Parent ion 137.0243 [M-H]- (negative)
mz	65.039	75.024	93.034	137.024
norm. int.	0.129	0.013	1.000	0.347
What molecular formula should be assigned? C7H6O3. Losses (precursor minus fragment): CO2 (carbon dioxide) to 93.034. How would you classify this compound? Benzenoids > Benzene and substituted derivatives > Benzoic acids and derivatives. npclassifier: Shikimates and Phenylpropanoids > Phenolic acids (C6-C1) > Simple phenolic acids. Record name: salicylic acid. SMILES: O=C(O)c1ccccc1O. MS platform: Orbitrap ID-X. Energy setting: merged NCE 20/30/60.
